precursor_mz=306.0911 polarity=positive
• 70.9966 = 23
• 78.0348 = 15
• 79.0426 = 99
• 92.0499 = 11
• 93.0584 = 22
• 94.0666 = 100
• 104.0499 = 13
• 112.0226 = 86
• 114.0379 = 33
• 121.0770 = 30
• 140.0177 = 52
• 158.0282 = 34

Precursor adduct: [M+H]+. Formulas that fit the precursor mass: C14H15N3O3S (+1.3 ppm), C11H13F6NO2 (-4.0 ppm), C19H12FNO2 (-4.5 ppm), C14H18ClF2NS (+7.1 ppm); 53 CHNOPSFCl formulas within 10 ppm. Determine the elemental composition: C14H15N3O3S. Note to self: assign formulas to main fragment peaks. 158.0282 C6H8NO2S+; 140.0177 C6H6NOS+; 121.0770 C7H9N2+; 114.0379 C5H8NS+; 112.0226 C5H6NS+; 79.0426 C5H5N+; 78.0348 C5H4N+. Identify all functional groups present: ester, amide, pyridine, thiazole. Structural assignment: Cc1nc(C)c(C(=O)OCCNC(=O)c2ccncc2)s1. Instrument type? Bruker timsTOF Pro 2. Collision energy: 60 eV. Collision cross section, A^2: 178.7.
